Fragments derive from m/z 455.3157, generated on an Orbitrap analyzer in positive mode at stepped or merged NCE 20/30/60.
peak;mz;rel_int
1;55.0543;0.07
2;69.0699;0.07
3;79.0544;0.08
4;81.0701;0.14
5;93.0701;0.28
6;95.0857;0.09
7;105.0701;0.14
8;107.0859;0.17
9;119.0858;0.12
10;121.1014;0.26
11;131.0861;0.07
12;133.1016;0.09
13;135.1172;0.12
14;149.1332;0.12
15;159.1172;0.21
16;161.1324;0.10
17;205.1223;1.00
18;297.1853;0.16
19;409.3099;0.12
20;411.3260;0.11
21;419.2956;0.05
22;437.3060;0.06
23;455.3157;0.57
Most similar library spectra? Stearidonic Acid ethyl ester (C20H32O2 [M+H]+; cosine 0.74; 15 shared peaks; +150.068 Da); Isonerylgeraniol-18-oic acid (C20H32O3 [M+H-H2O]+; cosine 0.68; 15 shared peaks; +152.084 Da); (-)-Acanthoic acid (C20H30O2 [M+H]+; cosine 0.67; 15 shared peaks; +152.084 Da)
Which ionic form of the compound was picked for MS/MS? [M+H]+
Neutral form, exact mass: 454.3083
Top-ranked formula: C29H42O4
Lost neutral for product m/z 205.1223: C16H26O2
NP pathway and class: Terpenoids / Steroids
Q: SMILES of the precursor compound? C=C(CCC(C)C1CCC2C3=C(C(=O)CC21C)C1(C)CCC(=O)C(C)C1CC3)C(C)C(=O)O
Compound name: Antcin A
Primary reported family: Polyporaceae
